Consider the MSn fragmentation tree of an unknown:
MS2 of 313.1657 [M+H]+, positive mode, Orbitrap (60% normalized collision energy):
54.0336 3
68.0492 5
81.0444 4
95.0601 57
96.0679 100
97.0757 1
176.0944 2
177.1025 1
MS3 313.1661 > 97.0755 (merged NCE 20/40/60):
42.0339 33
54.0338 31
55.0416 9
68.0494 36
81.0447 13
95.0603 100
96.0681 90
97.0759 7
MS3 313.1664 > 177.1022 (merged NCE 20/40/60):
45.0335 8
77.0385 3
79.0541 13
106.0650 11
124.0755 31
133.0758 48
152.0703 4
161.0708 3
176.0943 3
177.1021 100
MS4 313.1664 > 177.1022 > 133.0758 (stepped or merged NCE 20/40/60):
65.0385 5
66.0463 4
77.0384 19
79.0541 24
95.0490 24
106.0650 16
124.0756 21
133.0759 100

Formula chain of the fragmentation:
C17H21N4O2+ -(C12H12N2O2)-> C5H9N2+
C17H21N4O2+ -(C7H8N2O)-> C10H13N2O+ -(C2H4O)-> C8H9N2+
{"formula": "C17H20N4O2", "smiles": "CC(=O)Nc1c(OCc2cncn2C)n(C)c2c(C)cccc12"}
